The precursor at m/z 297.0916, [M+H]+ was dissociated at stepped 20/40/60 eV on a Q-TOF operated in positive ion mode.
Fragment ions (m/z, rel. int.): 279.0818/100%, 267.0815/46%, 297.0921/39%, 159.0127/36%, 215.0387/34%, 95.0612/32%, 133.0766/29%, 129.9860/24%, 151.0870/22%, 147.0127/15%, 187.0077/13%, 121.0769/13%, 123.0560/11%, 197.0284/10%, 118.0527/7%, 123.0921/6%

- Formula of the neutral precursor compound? C13H14ClFN4O
- Suggested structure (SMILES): Cn1cc(C2OCCC2Nc2ncc(Cl)cc2F)cn1
